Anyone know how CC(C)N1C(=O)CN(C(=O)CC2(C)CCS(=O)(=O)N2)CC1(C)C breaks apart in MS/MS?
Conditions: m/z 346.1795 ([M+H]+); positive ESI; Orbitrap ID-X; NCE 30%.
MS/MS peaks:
- 154.0860|100
- 171.1491|36
- 84.0806|32
- 213.1596|28
- 134.0268|20
- 126.0911|17
- 287.1060|16
- 265.1908|15
- 346.1786|7
- 169.1334|6
- 155.0813|5
- 171.1128|4
- 197.1282|4
- 304.1324|4
- 259.1110|3
- 129.1020|3
